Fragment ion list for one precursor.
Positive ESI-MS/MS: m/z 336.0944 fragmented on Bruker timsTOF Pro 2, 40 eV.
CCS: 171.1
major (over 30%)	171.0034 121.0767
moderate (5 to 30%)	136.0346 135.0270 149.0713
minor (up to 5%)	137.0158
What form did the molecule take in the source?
[M+H]+
What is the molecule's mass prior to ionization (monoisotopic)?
335.0859
Parent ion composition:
C16H19ClN3OS+
What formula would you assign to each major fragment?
171.0034 C8H8ClS+, 149.0713 C8H9N2O+, 136.0346 C8H8S+, 135.0270 C8H7S+, 121.0767 C7H9N2+
Annotate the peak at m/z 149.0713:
C8H9N2O+
Which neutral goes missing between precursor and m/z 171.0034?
C8H11N3O
Formula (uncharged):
C16H18ClN3OS
Ring/double-bond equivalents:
9
What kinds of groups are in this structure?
amide; thiophene; pyrimidine; aryl chloride
What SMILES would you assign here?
Cc1nccc(CCC(=O)NC2CCCc3sc(Cl)cc32)n1
